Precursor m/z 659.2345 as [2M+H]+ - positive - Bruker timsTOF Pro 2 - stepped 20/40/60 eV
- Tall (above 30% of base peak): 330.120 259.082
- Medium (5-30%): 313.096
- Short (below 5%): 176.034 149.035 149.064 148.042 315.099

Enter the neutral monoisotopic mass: 329.1124. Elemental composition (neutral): C15H15N5O4. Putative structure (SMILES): NC(=O)CCn1ccc(NC(=O)Cn2c(=O)oc3ccccc32)n1.
